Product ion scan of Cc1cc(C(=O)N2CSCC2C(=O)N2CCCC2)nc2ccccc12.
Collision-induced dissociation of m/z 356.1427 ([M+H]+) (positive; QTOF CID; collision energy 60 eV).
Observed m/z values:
115.055 288
116.052 123 C5H10NS+
140.051 119 C10H6N+
142.066 999 C10H8N+
160.077 21
CCS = 183.5
